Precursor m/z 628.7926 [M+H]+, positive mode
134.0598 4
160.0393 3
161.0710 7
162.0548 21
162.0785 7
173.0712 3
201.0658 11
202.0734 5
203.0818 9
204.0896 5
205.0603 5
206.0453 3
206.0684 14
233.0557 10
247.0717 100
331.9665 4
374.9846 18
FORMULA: C12H11I3N2O4
PRECURSOR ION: C12H12I3N2O4+
FRAGMENTS: 374.9846 C12H12IN2O4+
CLASS: Benzenoids > Benzene and substituted derivatives > Benzoic acids and derivatives
NAME: Metrizoic acid
SMILES: CC(=O)Nc1c(I)c(C(=O)O)c(I)c(N(C)C(C)=O)c1I
INSTRUMENT: Orbitrap ID-X
COLLISION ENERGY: stepped or merged NCE 20/30/60
